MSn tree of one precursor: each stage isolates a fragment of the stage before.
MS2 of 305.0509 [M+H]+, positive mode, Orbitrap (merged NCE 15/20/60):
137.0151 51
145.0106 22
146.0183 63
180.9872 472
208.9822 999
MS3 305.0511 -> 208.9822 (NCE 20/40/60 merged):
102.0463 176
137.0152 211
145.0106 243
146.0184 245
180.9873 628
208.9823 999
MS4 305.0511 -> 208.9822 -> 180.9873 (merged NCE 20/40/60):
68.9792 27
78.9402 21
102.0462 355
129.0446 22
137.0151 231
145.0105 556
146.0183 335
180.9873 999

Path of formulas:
C15H14ClN2OS+ -(C5H8N2)-> C10H6ClOS+ -(CO)-> C9H6ClS+
1. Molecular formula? C15H13ClN2OS
2. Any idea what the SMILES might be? c1(C)cc(C)nn1C(=O)c1sc2cc(C)ccc2c1Cl
